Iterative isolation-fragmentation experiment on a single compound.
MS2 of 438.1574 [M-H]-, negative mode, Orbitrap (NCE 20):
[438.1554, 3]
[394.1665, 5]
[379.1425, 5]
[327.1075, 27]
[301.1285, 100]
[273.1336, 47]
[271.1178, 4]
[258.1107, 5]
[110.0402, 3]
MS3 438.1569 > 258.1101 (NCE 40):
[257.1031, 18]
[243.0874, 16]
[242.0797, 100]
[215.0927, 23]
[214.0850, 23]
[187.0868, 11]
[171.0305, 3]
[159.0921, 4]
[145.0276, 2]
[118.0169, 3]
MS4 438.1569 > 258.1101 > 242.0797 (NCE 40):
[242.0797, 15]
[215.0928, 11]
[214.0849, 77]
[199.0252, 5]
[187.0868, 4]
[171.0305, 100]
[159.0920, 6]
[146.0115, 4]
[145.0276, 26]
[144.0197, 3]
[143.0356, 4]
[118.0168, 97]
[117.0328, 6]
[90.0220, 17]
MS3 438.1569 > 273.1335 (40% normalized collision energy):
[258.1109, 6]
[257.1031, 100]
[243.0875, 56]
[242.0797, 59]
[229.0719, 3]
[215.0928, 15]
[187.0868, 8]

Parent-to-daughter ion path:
C22H21FN5O4- -(C8H4FNO2)-> C14H17N4O2-
1. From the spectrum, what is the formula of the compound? C22H22FN5O4
2. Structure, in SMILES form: CCCc1nc2c3cc(OC)c(OC)cc3n(CC(=O)Nc3ccc(F)cc3)c(=O)n2n1
